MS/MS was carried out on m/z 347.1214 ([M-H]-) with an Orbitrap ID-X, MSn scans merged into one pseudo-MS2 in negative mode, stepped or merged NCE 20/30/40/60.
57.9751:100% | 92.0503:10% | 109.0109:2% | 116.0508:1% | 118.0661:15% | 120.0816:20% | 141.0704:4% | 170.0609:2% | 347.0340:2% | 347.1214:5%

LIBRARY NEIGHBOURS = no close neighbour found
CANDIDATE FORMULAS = C19H22FO3P (-1.1 ppm), C13H16N8O4 (-2.2 ppm), C21H20N2OS (-2.8 ppm); 43 CHNOPSFCl formulas within 5 ppm
FORMULA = C21H20N2OS
FRAGMENTS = 141.0704 C11H9-, 120.0816 C8H10N-, 118.0661 C8H8N-, 92.0503 C6H6N-, 57.9751 CNS-
SMILES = c1ccccc1N(CC)C(=S)NC(=O)Cc1cccc2ccccc12
